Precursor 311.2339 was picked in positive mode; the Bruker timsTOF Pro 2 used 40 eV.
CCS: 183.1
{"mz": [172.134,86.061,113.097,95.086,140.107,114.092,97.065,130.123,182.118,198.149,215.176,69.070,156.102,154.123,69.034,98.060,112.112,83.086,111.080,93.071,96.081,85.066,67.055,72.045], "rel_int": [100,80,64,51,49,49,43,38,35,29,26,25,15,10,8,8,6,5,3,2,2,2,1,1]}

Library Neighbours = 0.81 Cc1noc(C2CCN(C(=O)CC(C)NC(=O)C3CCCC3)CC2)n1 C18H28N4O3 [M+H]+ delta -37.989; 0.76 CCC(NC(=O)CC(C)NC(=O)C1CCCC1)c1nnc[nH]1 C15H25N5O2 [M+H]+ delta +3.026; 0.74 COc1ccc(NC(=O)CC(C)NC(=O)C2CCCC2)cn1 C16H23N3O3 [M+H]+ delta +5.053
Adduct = [M+H]+
Candidate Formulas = C17H30N2O3 (+3.2 ppm), C17H30F4 (-5.6 ppm), C10H27FN8O2 (+8.1 ppm); 12 CHNOPSFCl formulas within 10 ppm
Formula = C17H30N2O3
Smiles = CC(CC(=O)NCC1(C)CCOCC1)NC(=O)C1CCCC1
